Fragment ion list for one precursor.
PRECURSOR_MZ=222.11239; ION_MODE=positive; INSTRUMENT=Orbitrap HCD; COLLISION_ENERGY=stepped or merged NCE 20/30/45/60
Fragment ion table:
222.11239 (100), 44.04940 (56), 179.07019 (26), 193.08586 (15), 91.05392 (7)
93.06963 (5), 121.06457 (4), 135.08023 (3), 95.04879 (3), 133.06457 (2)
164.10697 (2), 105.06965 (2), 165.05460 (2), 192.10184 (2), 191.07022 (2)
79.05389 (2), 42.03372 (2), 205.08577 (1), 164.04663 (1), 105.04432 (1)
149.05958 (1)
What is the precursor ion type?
[M+H]+
Exact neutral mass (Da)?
221.1052
Annotated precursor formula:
C12H16NO3+
Determine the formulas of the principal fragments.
193.08586 C11H13O3+; 179.07019 C10H11O3+; 93.06963 C7H9+; 91.05392 C7H7+; 44.04940 C2H6N+
Assignment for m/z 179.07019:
C10H11O3+
Name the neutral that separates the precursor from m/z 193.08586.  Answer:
CH3N
Hallmark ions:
91.05392 = benzyl/tropylium
State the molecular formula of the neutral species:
C12H15NO3
Double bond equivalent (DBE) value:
6
Which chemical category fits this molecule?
Organoheterocyclic compounds / Tetrahydroisoquinolines
Predicted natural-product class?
Alkaloids > Tyrosine alkaloids > Amarylidaceae alkaloids
List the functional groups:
methoxy; tertiary amine; benzene ring
Identify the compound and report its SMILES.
COc1c2c(cc3c1OCO3)CCN(C)C2
Annotated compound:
Hydrocotarnine
